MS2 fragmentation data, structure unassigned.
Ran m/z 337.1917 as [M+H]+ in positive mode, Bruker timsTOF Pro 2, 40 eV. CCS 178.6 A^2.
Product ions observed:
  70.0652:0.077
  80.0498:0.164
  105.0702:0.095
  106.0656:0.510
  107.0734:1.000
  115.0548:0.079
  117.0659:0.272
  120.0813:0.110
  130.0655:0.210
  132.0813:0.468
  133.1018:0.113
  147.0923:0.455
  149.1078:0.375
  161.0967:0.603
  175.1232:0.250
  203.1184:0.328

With [M+H]+ as the ion type, we get M = 337.1917 - 1.0073 = 336.1844.
Mass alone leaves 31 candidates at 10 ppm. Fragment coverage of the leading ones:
C18H25FN2O3 -1.5 ppm, 100%
C21H24N2O2 +1.9 ppm, 100%
C16H25ClN6 +4.5 ppm, 95%
C18H28N2O2S -8.1 ppm, 100%
Equal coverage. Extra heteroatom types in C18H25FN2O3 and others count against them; C21H24N2O2 stands (+1.9 ppm, RDBE 11).
Annotated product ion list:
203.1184 C12H15N2O+, loss of C9H10O
175.1232 C11H15N2+, loss of C10H10O2
161.0967 C11H13O+, loss of C10H12N2O
149.1078 C9H13N2+, loss of C12H12O2
147.0923 C9H11N2+, loss of C12H14O2
132.0813 C9H10N+, loss of C12H15NO2
130.0655 C9H8N+, loss of C12H17NO2
107.0734 C7H9N+, loss of C14H16NO2
106.0656 C7H8N+, loss of C14H17NO2
Which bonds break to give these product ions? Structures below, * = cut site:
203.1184 *C(C)C(=O)N1CCCC1c1ccccn1
161.0967 *C(C)Oc1ccc2c(c1)CCC2
149.1078 *N1CCCC1c1ccccn1
147.0923 *N1CCCC1c1ccccn1
Identification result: 2-(2,3-dihydro-1H-inden-5-yloxy)-1-[2-(pyridin-2-yl)pyrrolidin-1-yl]propan-1-one (C21H24N2O2) with SMILES CC(Oc1ccc2c(c1)CCC2)C(=O)N1CCCC1c1ccccn1.
